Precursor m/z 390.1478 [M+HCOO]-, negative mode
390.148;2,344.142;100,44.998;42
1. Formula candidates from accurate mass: C20H24ClNO2 (+0.1 ppm), C11H26ClFN5O2P (-0.2 ppm), C19H24NO3P (+0.6 ppm), C10H27N5O4S2 (-2.5 ppm); 28 CHNOPSFCl formulas within 5 ppm
2. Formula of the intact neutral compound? C20H24ClNO2
3. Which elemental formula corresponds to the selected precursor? C21H25ClNO4-
4. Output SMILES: CC(C)(C)c1ccc(C(=O)NCCC(O)c2cccc(Cl)c2)cc1
5. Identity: 4-tert-butyl-N-[3-(3-chlorophenyl)-3-hydroxypropyl]benzamide
6. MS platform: Orbitrap ID-X
7. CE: NCE 15
